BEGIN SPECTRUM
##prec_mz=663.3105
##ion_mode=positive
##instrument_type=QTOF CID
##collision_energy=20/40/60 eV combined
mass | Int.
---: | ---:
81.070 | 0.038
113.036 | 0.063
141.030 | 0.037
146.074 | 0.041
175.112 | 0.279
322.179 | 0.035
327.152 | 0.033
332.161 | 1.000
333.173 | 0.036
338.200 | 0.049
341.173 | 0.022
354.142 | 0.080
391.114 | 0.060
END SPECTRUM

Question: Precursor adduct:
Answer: [2M+H]+
Question: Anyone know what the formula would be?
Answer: C17H21N3O4
Question: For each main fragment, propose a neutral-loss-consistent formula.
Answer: 332.161 C17H22N3O4+, 175.112 C12H15O+, 141.030 C5H5N2O3+, 113.036 C4H5N2O2+, 81.070 C6H9+
Question: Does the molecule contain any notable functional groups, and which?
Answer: amide; methoxy; benzene ring; pyrrolidine
Question: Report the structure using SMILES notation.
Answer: COc1cccc(C2CC(C)CN2C(=O)Cn2nc(C)oc2=O)c1
